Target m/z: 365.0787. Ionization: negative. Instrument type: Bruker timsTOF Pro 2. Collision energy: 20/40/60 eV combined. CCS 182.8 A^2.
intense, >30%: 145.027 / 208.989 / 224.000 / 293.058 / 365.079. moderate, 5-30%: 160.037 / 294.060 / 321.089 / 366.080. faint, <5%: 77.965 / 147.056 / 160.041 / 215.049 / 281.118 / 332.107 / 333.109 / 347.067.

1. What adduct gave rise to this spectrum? [M-H]-
2. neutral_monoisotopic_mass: 366.0861
3. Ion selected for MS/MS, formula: C14H16F3N2O4S-
4. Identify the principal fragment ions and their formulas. 293.058 C11H12F3N2O2S-, 224.000 C7H5F3NO2S-, 208.989 C7H4F3O2S-
5. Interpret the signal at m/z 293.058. C11H12F3N2O2S-
6. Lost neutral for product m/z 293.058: C3H4O2
7. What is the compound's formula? C14H17F3N2O4S
8. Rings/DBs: 6
9. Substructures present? carboxylic acid; tertiary amine; sulfonamide; benzene ring; piperazine; trifluoromethyl
10. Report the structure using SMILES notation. O=C(O)CCN1CCN(S(=O)(=O)c2cccc(C(F)(F)F)c2)CC1
